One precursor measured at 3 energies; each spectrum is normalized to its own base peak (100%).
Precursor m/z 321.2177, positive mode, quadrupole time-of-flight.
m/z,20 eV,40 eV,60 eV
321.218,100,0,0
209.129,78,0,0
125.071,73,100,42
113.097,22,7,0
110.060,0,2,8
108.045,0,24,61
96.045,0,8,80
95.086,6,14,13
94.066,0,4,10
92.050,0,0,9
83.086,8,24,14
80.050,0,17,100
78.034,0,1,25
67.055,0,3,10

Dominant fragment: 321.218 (C18H29N2O3+) at low energy, 80.050 (C5H6N+) at high energy.
adduct	[M+H]+
fragments	209.129 C11H17N2O2+; 125.071 C6H9N2O+; 113.097 C7H13O+; 108.045 C6H6NO+; 96.045 C5H6NO+; 95.086 C7H11+; 83.086 C6H11+; 80.050 C5H6N+
formula	C18H28N2O3
smiles	CC1(C)COCCC1NCc1ccnc(OC2CCOCC2)c1
